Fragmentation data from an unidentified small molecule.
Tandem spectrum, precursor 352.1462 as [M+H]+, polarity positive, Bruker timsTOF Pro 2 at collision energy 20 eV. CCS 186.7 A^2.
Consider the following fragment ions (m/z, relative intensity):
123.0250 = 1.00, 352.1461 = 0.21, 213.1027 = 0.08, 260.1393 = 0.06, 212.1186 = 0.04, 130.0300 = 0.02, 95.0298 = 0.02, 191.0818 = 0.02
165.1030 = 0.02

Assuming [M+H]+, subtracting the adduct gives 352.1462 - 1.0073 = 351.1389 Da for the neutral.
Taking C20H18FN3O2 from the 69 candidates at 10 ppm (+1.8 ppm error, RDBE 13).
Here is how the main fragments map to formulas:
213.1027 C13H13N2O+, loss of C7H6FNO
212.1186 C13H14N3+, loss of C7H5FO2
123.0250 C7H4FO+, loss of C13H15N3O
Substructures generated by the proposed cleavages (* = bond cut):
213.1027 *C1CCN(C(=O)c2cccc(C#N)c2)CC1
123.0250 *C(=O)c1ccc(F)cc1
The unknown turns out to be N-[1-(3-cyanobenzoyl)piperidin-4-yl]-4-fluorobenzamide; its formula is C20H18FN3O2 and its SMILES is c1cc(F)ccc1C(=O)NC1CCN(C(=O)c2cccc(C#N)c2)CC1.
